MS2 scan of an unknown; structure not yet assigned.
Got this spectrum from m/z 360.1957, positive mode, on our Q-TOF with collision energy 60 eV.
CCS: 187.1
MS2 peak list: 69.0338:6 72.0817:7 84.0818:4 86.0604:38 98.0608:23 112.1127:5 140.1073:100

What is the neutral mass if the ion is [M+H]+? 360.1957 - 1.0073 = 359.1884 Da.
Accurate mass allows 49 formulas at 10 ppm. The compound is C16H29N3O4S (+1.5 ppm, 4 rings plus double bonds).
Proposed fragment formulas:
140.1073 C8H14NO+, loss of C8H16N2O3S
112.1127 C7H14N+, loss of C9H16N2O4S
98.0608 C5H8NO+, loss of C11H22N2O3S
86.0604 C4H8NO+, loss of C12H22N2O3S
84.0818 C5H10N+, loss of C11H20N2O4S; tetrahydropyridinium (piperidine type)
72.0817 C4H10N+, loss of C12H20N2O4S; valine immonium
69.0338 C4H5O+, loss of C12H25N3O3S
Structural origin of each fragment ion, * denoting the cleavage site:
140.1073 *C(C(C)C)N1CCCC1=O
98.0608 *C(*)N1CCCC1=O
86.0604 *N1CCCC1=O
84.0818 *C1CCN(*)CC1
The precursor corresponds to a C16H29N3O4S species with structure CC(C)C(C(=O)N(C)C1CCN(S(C)(=O)=O)CC1)N1CCCC1=O.
